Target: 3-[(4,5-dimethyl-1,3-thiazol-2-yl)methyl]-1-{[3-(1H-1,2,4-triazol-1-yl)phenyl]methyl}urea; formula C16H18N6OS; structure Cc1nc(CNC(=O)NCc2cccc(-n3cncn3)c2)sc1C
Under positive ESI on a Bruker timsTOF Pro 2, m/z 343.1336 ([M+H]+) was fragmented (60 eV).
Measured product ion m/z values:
SMALL PEAKS, below 5%:
99.026
MID-SIZE PEAKS, 5-30%:
70.995; 85.011; 158.072 [C9H8N3+]
BIG PEAKS, above 30% of base peak:
86.019; 126.037 [C6H8NS+]
CCS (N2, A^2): 175.7
